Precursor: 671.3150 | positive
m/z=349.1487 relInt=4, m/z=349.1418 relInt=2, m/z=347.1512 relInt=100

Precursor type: [2M+Na]+. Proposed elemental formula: C15H24N4O2S. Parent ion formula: C30H48N8NaO4S2+. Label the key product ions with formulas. 347.1512 C15H24N4NaO2S+. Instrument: Bruker timsTOF Pro 2. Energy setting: 40 eV. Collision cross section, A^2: 256.3.
